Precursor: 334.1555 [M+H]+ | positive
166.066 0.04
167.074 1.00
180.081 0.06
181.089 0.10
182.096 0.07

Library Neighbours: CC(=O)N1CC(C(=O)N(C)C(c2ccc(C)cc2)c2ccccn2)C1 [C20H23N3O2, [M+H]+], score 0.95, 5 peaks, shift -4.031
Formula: C20H19N3O2
Smiles: Cc1cccc(C(NC(=O)c2cc(C3CC3)on2)c2ccccn2)c1
Instrument: Bruker timsTOF Pro 2
Collision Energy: 60 eV
Ccs: 187.6
